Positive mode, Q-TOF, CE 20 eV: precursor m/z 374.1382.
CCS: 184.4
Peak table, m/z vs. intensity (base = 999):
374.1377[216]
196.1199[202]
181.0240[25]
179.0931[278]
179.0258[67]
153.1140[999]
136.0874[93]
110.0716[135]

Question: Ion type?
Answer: [M+H]+
Question: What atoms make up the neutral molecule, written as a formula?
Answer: C18H20ClN5O2
Question: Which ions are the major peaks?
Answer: 196.1199 C8H14N5O+, 179.0931 C8H11N4O+, 153.1140 C7H13N4+
Question: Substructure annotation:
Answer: urea; benzene ring; furan; aryl chloride
Question: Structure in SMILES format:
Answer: CC(NC(=O)NC(C)c1nnc2n1CCC2)c1cc2cc(Cl)ccc2o1
